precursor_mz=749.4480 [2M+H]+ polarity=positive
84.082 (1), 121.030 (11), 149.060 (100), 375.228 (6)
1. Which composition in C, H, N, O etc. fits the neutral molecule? C21H30N2O4
2. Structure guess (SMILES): c1(OCC)ccc(C(=O)N2CCC(NC(=O)CCC3CCOC3)CC2)cc1
3. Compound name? N-[1-(4-ethoxybenzoyl)piperidin-4-yl]-3-(oxolan-3-yl)propanamide
4. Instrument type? Bruker timsTOF Pro 2
5. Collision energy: 60 eV
6. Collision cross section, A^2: 282.2
